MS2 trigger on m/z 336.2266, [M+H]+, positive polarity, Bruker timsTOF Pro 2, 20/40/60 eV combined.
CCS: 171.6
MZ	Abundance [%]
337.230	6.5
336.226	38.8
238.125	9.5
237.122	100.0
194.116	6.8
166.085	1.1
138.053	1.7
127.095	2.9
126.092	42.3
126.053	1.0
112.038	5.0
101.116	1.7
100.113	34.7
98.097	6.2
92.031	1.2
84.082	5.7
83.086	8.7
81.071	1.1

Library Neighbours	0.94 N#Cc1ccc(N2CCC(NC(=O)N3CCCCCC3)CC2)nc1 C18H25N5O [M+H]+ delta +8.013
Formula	C16H28F3N3O
Smiles	CC1CCCN(C(=O)NCCC2CCN(CC(F)(F)F)CC2)C1
